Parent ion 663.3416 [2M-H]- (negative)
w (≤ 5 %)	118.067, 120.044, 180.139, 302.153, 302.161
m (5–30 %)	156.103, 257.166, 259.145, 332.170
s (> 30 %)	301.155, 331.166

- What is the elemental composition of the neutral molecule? C18H24N2O4
- Propose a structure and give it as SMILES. O=C(O)CCC1CCN(C(=O)C2CCOC2c2ccncc2)CC1
- Which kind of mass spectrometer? Bruker timsTOF Pro 2
- Energy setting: 60 eV
- CCS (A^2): 255.3
